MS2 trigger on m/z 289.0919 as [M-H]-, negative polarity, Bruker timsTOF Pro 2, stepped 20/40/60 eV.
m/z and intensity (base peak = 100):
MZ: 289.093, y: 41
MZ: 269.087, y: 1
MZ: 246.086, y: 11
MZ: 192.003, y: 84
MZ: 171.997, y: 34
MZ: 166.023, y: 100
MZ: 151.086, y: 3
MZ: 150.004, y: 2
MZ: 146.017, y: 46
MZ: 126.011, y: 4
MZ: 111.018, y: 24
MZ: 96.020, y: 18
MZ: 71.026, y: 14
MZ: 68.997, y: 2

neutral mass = 290.0991
formula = C11H13F3N4O2
precursor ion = C11H12F3N4O2-
fragments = 192.003 C5HF3N3O2-; 171.997 C5F2N3O2-; 166.023 C4H3F3N3O-; 146.017 C4H2F2N3O-; 126.011 C4HFN3O-; 111.018 C2H2F3N2-; 96.020 C3H2N3O-; 71.026 C2H3N2O-
rdbe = 6
smiles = CC1(NC(=O)NCc2nc(C(F)(F)F)no2)CC=CC1
